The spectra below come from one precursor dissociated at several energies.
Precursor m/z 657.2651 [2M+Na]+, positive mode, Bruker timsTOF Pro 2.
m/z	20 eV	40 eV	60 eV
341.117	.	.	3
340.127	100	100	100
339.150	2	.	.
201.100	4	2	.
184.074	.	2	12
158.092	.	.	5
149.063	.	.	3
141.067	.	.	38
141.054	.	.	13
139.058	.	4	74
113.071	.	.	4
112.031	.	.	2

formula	C16H19N3O4
smiles	CCOc1cccc(C(=O)N2CCOCC2c2nnc(C)o2)c1
